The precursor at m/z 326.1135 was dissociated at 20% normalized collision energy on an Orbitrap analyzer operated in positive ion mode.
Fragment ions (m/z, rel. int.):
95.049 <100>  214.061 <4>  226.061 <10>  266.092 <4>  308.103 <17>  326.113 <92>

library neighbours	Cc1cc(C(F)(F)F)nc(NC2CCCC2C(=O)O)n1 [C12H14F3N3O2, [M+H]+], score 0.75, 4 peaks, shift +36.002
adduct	[M+H]+
formula	C17H15N3O4
smiles	Cc1ccc(CC(=O)Nc2cccc(-n3ccc(C(=O)O)n3)c2)o1
